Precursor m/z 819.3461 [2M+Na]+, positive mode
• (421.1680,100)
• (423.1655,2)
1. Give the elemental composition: C21H26N4O2S
2. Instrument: Bruker timsTOF Pro 2
3. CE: 20/40/60 eV combined
4. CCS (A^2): 282.6
